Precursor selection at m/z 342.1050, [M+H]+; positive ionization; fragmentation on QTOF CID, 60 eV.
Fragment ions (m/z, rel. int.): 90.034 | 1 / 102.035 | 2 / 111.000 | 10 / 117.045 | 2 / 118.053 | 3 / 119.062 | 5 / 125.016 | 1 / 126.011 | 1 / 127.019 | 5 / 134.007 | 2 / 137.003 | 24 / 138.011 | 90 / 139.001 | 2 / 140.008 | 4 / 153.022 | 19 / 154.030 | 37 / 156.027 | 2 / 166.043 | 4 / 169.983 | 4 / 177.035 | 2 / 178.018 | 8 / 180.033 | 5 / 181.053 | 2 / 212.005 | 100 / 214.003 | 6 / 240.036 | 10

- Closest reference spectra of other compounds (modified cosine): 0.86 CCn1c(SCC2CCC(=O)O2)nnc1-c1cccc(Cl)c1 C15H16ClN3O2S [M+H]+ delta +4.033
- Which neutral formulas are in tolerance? C13H16F5N3S (-2.3 ppm), C15H20ClN3O2S (+3.7 ppm), C11H18F2N3O5P (+7.4 ppm); 79 CHNOPSFCl formulas within 10 ppm
- Give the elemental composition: C15H20ClN3O2S
- Resolved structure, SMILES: OCC(C)(CO)CSc1nnc(-c2cccc(Cl)c2)n1CC
